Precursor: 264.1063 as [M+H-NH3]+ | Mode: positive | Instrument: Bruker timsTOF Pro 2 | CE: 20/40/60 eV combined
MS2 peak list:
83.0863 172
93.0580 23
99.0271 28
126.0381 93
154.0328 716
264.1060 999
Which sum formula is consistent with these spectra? C14H20N2O2S
Total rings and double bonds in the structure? 6
Anyone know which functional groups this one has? amide; thiophene
Canonical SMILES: Cc1sc(NC(=O)C2CCCCC2)c(C(N)=O)c1C
